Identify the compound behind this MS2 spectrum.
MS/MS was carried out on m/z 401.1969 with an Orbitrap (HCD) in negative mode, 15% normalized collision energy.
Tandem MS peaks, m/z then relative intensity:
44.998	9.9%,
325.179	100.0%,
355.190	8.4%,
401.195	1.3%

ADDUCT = [M+HCOO]-
NEUTRAL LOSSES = CH2O2 (formic acid from the adduct) to 355.190
FORMULA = C22H28O4
SMILES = CC1CC2C3CCC4=CC(=O)C=CC4(C)C3=CCC2(C)C1(O)C(=O)CO
NAME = vamorolone
